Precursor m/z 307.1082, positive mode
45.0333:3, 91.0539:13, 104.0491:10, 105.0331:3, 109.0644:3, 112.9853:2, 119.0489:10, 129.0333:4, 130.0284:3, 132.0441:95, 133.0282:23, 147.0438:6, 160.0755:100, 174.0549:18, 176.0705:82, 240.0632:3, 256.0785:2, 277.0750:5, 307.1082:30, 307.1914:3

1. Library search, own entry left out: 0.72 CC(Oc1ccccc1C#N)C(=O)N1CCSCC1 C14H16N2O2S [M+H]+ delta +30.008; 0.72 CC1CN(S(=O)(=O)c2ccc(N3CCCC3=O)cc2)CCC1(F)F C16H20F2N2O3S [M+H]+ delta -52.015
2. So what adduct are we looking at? [M+H-H2O]+
3. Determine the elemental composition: C18H16N2O4
4. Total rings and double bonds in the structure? 12
5. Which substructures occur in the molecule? lactam, alcohol, benzene ring
6. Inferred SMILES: O=C1c2ccccc2C(O)N1CCN1C(=O)c2ccccc2C1O
7. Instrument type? Orbitrap ID-X
8. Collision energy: merged NCE 20/30/60
